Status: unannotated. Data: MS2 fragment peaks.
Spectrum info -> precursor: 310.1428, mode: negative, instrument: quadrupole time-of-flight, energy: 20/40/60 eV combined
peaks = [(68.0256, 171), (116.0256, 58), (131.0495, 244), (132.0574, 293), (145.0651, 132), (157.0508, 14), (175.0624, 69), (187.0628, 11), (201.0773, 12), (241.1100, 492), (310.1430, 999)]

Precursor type [M-H]-; M(neutral) = 310.1428 + 1.0073 = 311.1501 Da.
Elemental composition C15H17N7O (+2.0 ppm, RDBE 11), picked from 31 formulas within 10 ppm.
The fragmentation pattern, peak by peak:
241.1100 C13H13N4O-, loss of C2H3N3
175.0624 C8H7N4O-, loss of C7H9N3
132.0574 C7H6N3-, loss of C8H10N4O
116.0256 C6H2N3-, loss of C9H14N4O
68.0256 C2H2N3-, loss of C13H14N4O
Cleaved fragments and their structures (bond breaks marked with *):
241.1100 *CC1CCCN1C(=O)c1ccnc2[nH]c(C)nc12
175.0624 *N(*)C(=O)c1ccnc2[nH]c(C)nc12
132.0574 *c1ccnc2[nH]c(C)nc12
116.0256 *c1nc2c(*)ccnc2[nH]1
Structure: Cc1nc2c(C(=O)N3CCCC3Cn3ccnn3)ccnc2[nH]1 (C15H17N7O).
